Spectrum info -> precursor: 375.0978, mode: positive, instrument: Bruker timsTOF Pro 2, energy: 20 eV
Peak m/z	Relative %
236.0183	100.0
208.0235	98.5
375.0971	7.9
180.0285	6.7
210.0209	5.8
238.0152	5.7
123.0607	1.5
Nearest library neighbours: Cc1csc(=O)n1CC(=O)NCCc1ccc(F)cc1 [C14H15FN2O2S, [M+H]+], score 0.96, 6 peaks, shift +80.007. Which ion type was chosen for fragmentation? [M+H]+. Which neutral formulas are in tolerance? C19H16F2N2O2S (+1.3 ppm), C15H20Cl2N4O3 (-1.9 ppm), C11H16Cl2N10O (+5.2 ppm); 153 CHNOPSFCl formulas within 10 ppm. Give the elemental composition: C19H16F2N2O2S. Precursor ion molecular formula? C19H17F2N2O2S+. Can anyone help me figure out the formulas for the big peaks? 236.0183 C11H7FNO2S+. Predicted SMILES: O=C(Cn1c(-c2ccccc2F)csc1=O)NCCc1ccc(F)cc1. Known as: 2-[4-(2-fluorophenyl)-2-oxo-2,3-dihydro-1,3-thiazol-3-yl]-N-[2-(4-fluorophenyl)ethyl]acetamide.
